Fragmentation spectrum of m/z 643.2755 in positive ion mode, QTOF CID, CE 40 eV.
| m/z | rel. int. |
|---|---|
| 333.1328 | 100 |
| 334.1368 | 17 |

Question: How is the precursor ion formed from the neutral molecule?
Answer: [2M+Na]+
Question: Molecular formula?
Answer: C17H18N4O2
